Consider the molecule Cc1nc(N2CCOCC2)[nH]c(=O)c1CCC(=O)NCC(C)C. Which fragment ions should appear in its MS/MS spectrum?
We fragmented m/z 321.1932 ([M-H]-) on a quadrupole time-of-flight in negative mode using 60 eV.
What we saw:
67.030 / 16; 114.092 / 14 C6H12NO-; 135.056 / 19 C7H7N2O-; 137.036 / 10; 148.052 / 12 C7H6N3O-; 150.068 / 26 C7H8N3O-; 162.067 / 100 C8H8N3O-; 163.075 / 46; 164.083 / 17 C8H10N3O-; 174.068 / 10 C9H8N3O-; 176.083 / 73 C9H10N3O-; 177.090 / 26; 188.083 / 40 C10H10N3O-; 189.091 / 48; 190.098 / 16 C10H12N3O-; 202.062 / 10 C10H8N3O2-; 202.099 / 17 C11H12N3O-; 203.070 / 14; 204.078 / 15 C10H10N3O2-; 215.071 / 13
